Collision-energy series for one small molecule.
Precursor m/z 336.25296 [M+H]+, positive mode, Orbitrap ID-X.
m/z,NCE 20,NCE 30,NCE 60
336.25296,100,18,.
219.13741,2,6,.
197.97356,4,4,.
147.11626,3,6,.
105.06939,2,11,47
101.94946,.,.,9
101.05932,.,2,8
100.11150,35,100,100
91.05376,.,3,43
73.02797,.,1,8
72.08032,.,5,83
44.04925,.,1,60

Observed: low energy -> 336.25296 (C20H34NO3+) base peak; high energy -> 100.11150 (C6H14N+) base peak.
fragments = 105.06939 C8H9+, 100.11150 C6H14N+, 91.05376 C7H7+, 72.08032 C4H10N+, 44.04925 C2H6N+
formula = C20H33NO3
smiles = CCN(CC)CCOCCOC(=O)C(CC)(CC)c1ccccc1
name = Oxeladin
